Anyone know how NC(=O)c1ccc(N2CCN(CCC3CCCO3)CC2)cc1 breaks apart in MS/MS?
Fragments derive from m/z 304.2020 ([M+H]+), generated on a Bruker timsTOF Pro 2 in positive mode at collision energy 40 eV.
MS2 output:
strong (>30%): 175.0870 [C10H11N2O+] 218.1292 [C12H16N3O+] 203.1057 147.0557 [C8H7N2O+]
medium (5-30%): 70.0657 [C4H8N+] 174.1154 [C11H14N2+] 163.0868 [C9H11N2O+] 81.0706 [C6H9+] 120.0813 [C8H10N+] 304.2029 [C17H26N3O2+] 189.1015 [C11H13N2O+] 287.1763 [C17H23N2O2+]
